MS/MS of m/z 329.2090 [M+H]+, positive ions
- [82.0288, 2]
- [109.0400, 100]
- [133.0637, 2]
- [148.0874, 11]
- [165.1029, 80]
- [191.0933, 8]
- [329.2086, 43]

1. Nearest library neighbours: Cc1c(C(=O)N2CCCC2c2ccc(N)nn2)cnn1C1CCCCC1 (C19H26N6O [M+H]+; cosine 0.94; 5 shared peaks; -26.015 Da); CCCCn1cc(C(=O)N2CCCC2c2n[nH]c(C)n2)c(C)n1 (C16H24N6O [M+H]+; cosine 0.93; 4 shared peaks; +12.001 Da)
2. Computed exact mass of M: 328.2012
3. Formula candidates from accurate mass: C17H24N6O (+1.7 ppm), C16H28N2O5 (+5.8 ppm), C21H28O3 (-6.5 ppm), C11H29ClN6O3 (+8.4 ppm); 26 CHNOPSFCl formulas within 10 ppm
4. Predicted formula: C17H24N6O
5. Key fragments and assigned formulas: 165.1029 C9H13N2O+; 148.0874 C8H10N3+; 109.0400 C5H5N2O+
6. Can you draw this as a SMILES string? Cc1c(C(=O)N2CCCC2c2ccc(N)nn2)cnn1CC(C)C
7. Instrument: Bruker timsTOF Pro 2
8. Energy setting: stepped 20/40/60 eV
9. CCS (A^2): 184.6
